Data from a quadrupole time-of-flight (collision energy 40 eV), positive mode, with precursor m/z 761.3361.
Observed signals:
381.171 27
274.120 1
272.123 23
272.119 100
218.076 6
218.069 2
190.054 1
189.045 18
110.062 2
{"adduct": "[2M+H]+", "formula": "C21H21FN4O2", "fragments": "272.119 C15H15FN3O+, 189.045 C10H6FN2O+", "rdbe": "13", "smiles": "Cc1cccnc1OC1CCN(C(=O)c2ccn(-c3ccccc3F)n2)CC1"}
